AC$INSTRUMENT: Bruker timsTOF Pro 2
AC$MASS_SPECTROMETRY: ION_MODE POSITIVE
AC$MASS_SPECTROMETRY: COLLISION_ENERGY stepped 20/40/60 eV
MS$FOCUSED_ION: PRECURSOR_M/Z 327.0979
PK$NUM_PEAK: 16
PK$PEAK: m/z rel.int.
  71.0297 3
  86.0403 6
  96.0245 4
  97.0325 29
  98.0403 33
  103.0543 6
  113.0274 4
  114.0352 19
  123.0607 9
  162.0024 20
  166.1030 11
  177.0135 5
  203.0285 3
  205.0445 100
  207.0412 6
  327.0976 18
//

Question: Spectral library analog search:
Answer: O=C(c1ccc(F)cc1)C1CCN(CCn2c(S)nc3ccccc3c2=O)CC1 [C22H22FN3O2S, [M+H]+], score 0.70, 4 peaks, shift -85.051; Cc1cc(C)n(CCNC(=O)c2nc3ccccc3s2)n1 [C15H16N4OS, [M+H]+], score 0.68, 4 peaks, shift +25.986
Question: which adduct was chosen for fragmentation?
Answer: [M+H]+
Question: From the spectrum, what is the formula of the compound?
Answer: C15H16F2N2O2S
Question: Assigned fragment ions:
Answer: 166.1030 C10H13FN+, 162.0024 C5H5FNO2S+, 123.0607 C8H8F+, 103.0543 C8H7+, 98.0403 C5H5FN+
Question: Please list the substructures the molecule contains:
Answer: sulfonamide; benzene ring; pyridine; aryl fluoride
Question: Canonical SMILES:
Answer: CCN(C(C)c1ccc(F)cc1)S(=O)(=O)c1cncc(F)c1
